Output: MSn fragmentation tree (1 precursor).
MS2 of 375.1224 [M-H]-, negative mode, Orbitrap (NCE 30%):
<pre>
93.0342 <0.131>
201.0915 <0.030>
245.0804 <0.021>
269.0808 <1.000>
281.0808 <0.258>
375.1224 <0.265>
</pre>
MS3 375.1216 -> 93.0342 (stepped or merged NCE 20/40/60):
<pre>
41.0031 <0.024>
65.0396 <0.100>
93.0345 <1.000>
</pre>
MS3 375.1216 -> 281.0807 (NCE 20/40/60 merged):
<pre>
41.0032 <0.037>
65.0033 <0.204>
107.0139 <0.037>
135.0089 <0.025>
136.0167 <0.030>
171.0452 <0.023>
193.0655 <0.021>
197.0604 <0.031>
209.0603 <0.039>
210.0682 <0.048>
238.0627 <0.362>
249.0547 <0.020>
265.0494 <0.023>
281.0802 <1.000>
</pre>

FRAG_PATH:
C23H19O5- -(C17H14O4)-> C6H5O-
C23H19O5- -(C6H6O)-> C17H13O4-
Q: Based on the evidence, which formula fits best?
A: C23H20O5
Q: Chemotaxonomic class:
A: Diarylheptanoids / Linear diarylheptanoids
Q: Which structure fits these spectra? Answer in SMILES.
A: COc1cc(O)c(Cc2ccccc2O)c(O)c1C(=O)C=Cc1ccccc1
Q: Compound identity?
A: 2',4'-dihydroxy-3'-(2-hydroxy benzyl)-6'-methoxy chalcone
